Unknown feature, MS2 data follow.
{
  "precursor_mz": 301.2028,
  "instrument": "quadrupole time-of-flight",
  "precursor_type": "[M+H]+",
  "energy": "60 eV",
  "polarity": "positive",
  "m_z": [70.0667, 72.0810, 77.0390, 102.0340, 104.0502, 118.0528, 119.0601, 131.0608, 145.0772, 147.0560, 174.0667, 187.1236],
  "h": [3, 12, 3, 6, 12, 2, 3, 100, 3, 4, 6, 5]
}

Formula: C17H24N4O
Smiles: CN(C)C(C)c1nc(-c2ccc(N3CCCCC3)cc2)no1
